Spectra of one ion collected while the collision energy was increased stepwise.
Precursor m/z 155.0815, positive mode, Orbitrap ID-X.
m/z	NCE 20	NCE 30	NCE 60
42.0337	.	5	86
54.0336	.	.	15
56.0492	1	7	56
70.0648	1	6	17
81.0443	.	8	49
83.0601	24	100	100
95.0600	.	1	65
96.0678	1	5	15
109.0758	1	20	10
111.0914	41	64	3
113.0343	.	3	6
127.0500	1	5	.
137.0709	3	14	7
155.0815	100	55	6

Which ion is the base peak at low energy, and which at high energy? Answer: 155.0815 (C7H11N2O2+) and 83.0601 (C4H7N2+), respectively.
ADDUCT	[M+H]+
FRAGMENTS	137.0709 C7H9N2O+, 111.0914 C6H11N2+, 109.0758 C6H9N2+, 96.0678 C5H8N2+, 95.0600 C5H7N2+, 83.0601 C4H7N2+, 81.0443 C4H5N2+
FORMULA	C7H10N2O2
NAME	5-ethyl-1-methyl-1H-pyrazole-4-carboxylic acid
SMILES	C(=O)(O)c1cnn(C)c1CC
